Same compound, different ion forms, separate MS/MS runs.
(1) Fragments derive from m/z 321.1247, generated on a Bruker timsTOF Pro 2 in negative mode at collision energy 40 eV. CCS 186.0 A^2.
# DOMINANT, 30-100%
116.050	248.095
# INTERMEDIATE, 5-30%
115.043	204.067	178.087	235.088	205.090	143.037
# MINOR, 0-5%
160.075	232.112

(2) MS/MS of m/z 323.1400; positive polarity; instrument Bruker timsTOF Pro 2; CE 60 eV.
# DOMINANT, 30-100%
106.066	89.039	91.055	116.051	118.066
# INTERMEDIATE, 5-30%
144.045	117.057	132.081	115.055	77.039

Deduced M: 322.1320 from 321.1247 as [M-H]-, 322.1327 from 323.1400 as [M+H]+.
Formula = C19H18N2O3
Fragments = from the [M+H]+ precursor, 118.066 C8H8N+, 116.051 C8H6N+, 106.066 C7H8N+, 91.055 C7H7+, 89.039 C7H5+
Smiles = CC(Cc1ccc(NC(=O)c2cc3ccccc3[nH]2)cc1)C(=O)O
Name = 3-[4-(1H-indole-2-amido)phenyl]-2-methylpropanoic acid
